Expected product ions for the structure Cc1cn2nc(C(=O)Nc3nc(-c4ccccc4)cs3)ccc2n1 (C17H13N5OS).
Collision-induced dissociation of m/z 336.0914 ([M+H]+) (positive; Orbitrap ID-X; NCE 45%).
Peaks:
# HIGH (> 30 %)
203.0273
# MID (5–30 %)
134.0709, 135.0259
# LOW (≤ 5 %)
176.0164
